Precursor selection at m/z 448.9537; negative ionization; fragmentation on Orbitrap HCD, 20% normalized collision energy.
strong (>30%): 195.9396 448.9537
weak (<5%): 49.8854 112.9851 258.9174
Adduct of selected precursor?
[M-H]-
Molecular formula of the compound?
C14H10BrF3N4O3S
Inferred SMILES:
FC(F)(F)Cn1ccc(CC(=O)NS(=O)(=O)c2cc(Br)cc(C#N)c2)n1
